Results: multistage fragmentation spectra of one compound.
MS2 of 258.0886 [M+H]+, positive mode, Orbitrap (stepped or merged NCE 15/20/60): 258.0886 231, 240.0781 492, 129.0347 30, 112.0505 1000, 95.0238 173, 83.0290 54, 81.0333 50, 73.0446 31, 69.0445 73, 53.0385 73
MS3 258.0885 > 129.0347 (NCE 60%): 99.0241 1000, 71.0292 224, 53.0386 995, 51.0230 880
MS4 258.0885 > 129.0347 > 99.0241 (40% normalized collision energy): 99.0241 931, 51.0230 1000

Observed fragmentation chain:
C10H13FN3O4+ -(C4H7N3O2)-> C6H6FO2+ -(CH2O)-> C5H4FO+
formula	C10H12FN3O4
class	Nucleoside and nucleotide analogues / Cyclopentyl nucleosides
smiles	Nc1ccn(C2C(F)=C(CO)C(O)C2O)c(=O)n1
